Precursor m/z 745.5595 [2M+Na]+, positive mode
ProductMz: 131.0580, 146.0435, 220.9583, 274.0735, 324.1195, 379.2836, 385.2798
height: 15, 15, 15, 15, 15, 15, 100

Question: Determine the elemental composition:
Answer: C20H35N5O
Question: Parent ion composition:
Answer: C40H70N10NaO2+
Question: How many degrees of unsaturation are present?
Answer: 6
Question: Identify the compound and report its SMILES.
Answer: C1(CN2CCC(C)CC2)CCCN(C(=O)Nc2cnn(CC(C)C)c2)C1
Question: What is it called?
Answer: 3-[(4-methylpiperidin-1-yl)methyl]-N-[1-(2-methylpropyl)-1H-pyrazol-4-yl]piperidine-1-carboxamide
Question: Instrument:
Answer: Bruker timsTOF Pro 2
Question: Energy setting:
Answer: 60 eV
Question: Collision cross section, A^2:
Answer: 280.8
